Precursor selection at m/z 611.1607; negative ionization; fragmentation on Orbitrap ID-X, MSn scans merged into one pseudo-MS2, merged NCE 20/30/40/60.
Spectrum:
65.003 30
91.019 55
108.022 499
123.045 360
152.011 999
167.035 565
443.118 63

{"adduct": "[M-H]-", "neutral_mass": "612.1690", "candidate_formulas": "C27H32O16 (-1.7 ppm), C29H26F2N4O9 (+1.9 ppm), C35H27F3N2O3S (-2.4 ppm), C30H33N2O8PS (-2.5 ppm), C37H25FN2O6 (-2.8 ppm); 485 CHNOPSFCl formulas within 5 ppm", "formula": "C27H32O16", "fragments": "167.035 C8H7O4-; 152.011 C7H4O4-; 108.022 C6H4O2-", "class": "Hydrolyzable tannins", "groups": "carboxylic acid, ester, phenol, alcohol, methoxy, glycoside, benzene ring", "smiles": "COc1cc(C(=O)OCC2(O)COC(OC3C(Oc4ccc(C(=O)O)cc4OC)OC(CO)C(O)C3O)C2O)ccc1O"}
